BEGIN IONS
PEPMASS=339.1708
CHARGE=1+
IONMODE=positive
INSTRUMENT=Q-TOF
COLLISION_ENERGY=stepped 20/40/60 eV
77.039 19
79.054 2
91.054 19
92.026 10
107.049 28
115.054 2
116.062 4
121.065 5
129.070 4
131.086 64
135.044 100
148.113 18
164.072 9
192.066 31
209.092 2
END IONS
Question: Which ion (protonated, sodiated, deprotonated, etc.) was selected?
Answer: [M+H]+
Question: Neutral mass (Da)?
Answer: 338.1630
Question: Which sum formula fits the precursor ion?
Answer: C20H23N2O3+
Question: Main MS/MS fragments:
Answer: 192.066 C10H10NO3+; 135.044 C8H7O2+; 131.086 C10H11+; 107.049 C7H7O+; 91.054 C7H7+
Question: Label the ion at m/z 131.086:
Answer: C10H11+
Question: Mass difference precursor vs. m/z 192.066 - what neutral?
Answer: C10H13N
Question: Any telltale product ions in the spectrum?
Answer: 135.044 = methylenedioxybenzyl or methoxybenzoyl, 91.054 = benzyl/tropylium, 77.039 = phenyl
Question: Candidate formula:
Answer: C20H22N2O3
Question: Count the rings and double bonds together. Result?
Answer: 11
Question: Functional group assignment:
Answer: amide; methoxy; benzene ring
Question: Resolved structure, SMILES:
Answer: COc1cccc(C(=O)NCC(=O)NC2(C)Cc3ccccc3C2)c1
